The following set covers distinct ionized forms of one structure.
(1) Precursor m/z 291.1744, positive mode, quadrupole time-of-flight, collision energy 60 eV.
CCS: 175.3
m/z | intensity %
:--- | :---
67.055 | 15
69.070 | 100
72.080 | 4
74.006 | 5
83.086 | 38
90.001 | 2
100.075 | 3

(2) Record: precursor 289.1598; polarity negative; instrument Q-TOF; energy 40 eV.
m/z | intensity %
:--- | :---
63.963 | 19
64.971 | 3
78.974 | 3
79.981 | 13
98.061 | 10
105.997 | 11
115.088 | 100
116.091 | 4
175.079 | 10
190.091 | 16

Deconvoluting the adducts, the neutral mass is 290.1671 from 291.1744 as [M+H]+; 290.1671 from 289.1598 as [M-H]-.
Which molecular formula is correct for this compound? C13H26N2O3S. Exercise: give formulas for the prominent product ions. from the [M-H]- precursor, 190.091 C8H16NO2S-; 115.088 C5H11N2O-; 105.997 C2H4NO2S-; 79.981 H2NO2S-; 63.963 O2S-. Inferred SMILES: CCNC(=O)C(C)NS(=O)(=O)CCC1CCCCC1. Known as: 2-(2-cyclohexylethanesulfonamido)-N-ethylpropanamide.
